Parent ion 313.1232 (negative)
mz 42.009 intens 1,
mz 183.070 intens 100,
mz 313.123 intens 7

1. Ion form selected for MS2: [M-H]-
2. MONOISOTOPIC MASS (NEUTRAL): 314.1314
3. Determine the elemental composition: C15H18N6S
4. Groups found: thioether; benzene ring; imidazole
5. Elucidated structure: c1ccc2[nH]c(CSc3nnnn3C3CCCCC3)nc2c1
6. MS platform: Orbitrap ID-X
7. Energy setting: 15% (normalized)
